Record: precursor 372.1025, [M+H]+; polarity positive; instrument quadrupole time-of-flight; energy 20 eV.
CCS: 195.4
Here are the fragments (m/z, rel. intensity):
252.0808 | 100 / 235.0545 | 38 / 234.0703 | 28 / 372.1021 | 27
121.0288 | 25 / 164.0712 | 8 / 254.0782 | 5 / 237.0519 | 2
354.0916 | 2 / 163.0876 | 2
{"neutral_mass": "371.0940", "precursor_ion": "C18H18N3O4S+", "fragments": "252.0808 C11H14N3O2S+; 235.0545 C11H11N2O2S+; 234.0703 C11H12N3OS+; 164.0712 C9H10NO2+; 121.0288 C7H5O2+", "formula": "C18H17N3O4S", "smiles": "c1(-c2nc(C(=O)NCCNC(=O)c3ccc(O)cc3)c(C)o2)cccs1"}
